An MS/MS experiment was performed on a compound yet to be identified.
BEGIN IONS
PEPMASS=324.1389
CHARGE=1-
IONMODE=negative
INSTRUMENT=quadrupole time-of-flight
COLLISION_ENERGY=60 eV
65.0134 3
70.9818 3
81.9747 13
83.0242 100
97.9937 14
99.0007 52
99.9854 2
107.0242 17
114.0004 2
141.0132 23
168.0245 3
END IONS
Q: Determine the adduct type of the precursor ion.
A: [M-H]-
Q: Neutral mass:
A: 325.1460
Q: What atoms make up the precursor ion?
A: C15H22N3O3S-
Q: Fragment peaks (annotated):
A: 141.0132 C5H5N2OS-, 99.0007 C3H3N2S-, 81.9747 C3NS-
Q: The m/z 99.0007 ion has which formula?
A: C3H3N2S-
Q: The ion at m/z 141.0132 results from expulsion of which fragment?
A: C10H17NO2
Q: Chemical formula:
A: C15H23N3O3S
Q: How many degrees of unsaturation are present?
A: 6
Q: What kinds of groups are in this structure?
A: amide, alcohol, thiazole
Q: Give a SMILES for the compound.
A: CC(=O)Nc1nc(C(=O)NC(CCO)C2CCCCC2)cs1
Q: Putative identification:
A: N-(1-cyclohexyl-3-hydroxypropyl)-2-acetamido-1,3-thiazole-4-carboxamide
